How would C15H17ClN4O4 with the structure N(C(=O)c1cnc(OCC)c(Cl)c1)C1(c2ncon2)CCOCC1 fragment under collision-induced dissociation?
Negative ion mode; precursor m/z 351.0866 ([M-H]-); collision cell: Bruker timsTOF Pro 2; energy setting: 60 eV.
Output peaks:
69.0097 [1.00]
93.0460 [0.02]
120.0563 [0.05]
126.9825 [0.15]
127.9891 [0.21]
152.9840 [0.10]
184.9985 [0.04]
185.0367 [0.03]
191.0153 [0.04]
217.0172 [0.02]
Collision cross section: 187.6
